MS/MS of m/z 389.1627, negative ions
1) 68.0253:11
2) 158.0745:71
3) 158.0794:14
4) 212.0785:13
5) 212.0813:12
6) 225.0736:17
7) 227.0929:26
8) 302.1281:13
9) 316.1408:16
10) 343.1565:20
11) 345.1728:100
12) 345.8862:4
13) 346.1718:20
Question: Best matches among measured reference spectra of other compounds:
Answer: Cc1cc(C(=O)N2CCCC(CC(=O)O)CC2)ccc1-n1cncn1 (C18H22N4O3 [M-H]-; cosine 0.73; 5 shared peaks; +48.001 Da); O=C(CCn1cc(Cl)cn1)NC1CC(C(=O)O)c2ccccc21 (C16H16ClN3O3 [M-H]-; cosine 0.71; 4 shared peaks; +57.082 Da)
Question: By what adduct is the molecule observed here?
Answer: [M-H]-
Question: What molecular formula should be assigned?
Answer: C22H22N4O3
Question: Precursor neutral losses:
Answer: CO2 (carbon dioxide) to 345.1728, CH2O2 (formic acid (or H2O + CO)) to 343.1565
Question: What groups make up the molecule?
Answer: carboxylic acid, amide, benzene ring, piperidine
Question: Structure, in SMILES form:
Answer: Cc1cc(-n2cncn2)ccc1C(=O)N1CCC(C(=O)O)(c2ccccc2)CC1
Question: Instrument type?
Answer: Bruker timsTOF Pro 2
Question: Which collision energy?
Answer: 20/40/60 eV combined
Question: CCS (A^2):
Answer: 203.7
